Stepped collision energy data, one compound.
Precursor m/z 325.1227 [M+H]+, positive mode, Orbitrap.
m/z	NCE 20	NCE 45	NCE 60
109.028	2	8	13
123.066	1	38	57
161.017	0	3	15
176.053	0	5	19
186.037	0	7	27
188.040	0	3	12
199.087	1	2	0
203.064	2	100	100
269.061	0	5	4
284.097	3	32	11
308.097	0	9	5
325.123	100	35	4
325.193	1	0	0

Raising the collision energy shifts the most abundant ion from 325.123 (C16H17N6S+) to 203.064 (C11H11N2S+).
FRAGMENTS: 284.097 C14H14N5S+; 203.064 C11H11N2S+; 188.040 C10H8N2S+; 186.037 C11H8NS+; 161.017 C8H5N2S+; 123.066 C5H7N4+
FORMULA: C16H16N6S
SMILES: Cc1nn(-c2ncnc3sc4c(c23)CCCCC4)c(N)c1C#N
